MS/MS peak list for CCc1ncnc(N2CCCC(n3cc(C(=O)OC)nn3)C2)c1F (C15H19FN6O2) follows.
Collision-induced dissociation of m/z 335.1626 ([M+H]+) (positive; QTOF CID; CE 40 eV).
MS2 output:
125.051   5 [C6H6FN2+], 126.059   4 [C6H7FN2+], 142.078   3 [C6H9FN3+], 154.078   42 [C7H9FN3+], 165.071   2, 166.078   3 [C8H9FN3+], 180.094   100 [C9H11FN3+], 188.119   4, 190.134   6 [C11H16N3+], 193.101   3, 208.125   28 [C11H15FN3+]
